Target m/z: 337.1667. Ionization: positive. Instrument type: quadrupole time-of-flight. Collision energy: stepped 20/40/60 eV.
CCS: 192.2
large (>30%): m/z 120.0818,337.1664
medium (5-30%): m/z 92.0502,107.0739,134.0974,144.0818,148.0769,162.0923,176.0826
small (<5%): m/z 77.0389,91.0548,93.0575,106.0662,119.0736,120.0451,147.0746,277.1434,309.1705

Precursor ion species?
[M+H]+
Formula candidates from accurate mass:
C19H20N4O2 (+2.4 ppm), C11H25ClN8S (-5.1 ppm), C14H26FN2O4P (-5.9 ppm), C17H19F3N4 (+9.6 ppm); 43 CHNOPSFCl formulas within 10 ppm
Which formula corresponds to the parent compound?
C19H20N4O2
Any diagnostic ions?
77.0389 = phenyl
Proposed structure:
C(C)(C)c1nc(C)ccc1C(=O)Oc1ccc(-c2ncn(C)n2)cc1
